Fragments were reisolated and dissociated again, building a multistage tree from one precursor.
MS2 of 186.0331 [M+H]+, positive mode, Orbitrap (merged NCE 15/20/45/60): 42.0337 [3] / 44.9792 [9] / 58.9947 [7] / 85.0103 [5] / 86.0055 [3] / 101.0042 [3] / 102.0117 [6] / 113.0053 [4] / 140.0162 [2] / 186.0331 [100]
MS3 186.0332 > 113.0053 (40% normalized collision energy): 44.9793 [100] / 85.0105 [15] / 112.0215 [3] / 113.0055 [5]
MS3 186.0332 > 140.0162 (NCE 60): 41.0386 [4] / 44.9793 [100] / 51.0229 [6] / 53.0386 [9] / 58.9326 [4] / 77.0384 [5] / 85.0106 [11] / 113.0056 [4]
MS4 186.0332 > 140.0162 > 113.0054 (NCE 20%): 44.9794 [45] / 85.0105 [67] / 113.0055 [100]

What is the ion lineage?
C6H8N3O2S+ -(H2N2O)-> C6H6NOS+ -(CHN)-> C5H5OS+
1. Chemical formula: C6H7N3O2S
2. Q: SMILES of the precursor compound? O=C(O)C1CSc2cnnn2C1
